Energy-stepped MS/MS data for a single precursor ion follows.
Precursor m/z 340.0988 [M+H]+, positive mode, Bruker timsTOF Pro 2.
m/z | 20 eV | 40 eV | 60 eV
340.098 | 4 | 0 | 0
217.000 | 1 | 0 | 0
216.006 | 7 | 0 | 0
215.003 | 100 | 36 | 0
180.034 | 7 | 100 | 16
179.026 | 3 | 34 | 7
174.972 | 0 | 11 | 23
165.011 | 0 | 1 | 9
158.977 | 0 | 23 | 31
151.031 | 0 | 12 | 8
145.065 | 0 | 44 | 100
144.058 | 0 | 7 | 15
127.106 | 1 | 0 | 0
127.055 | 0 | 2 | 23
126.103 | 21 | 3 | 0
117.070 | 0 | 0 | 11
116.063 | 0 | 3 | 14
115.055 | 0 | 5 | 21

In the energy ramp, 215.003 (C10H9Cl2O+) starts as the base peak and 145.065 (C10H9O+) ends as it.
{"formula": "C16H19Cl2N3O", "smiles": "CC(Cn1cccn1)NC1CCCOc2c1ccc(Cl)c2Cl"}
